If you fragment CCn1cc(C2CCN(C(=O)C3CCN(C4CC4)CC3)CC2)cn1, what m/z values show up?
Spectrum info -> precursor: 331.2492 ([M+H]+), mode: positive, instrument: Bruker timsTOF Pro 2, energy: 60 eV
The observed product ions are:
> 79.055,"38" [C6H7+]
> 80.049,"51" [C5H6N+]
> 82.066,"64" [C5H8N+]
> 84.081,"34" [C5H10N+]
> 94.065,"54" [C6H8N+]
> 96.081,"60" [C6H10N+]
> 109.076,"49" [C6H9N2+]
> 118.065,"38" [C8H8N+]
> 122.097,"62" [C8H12N+]
> 124.112,"99" [C8H14N+]
> 134.097,"44" [C9H12N+]
> 152.107,"100" [C9H14NO+]
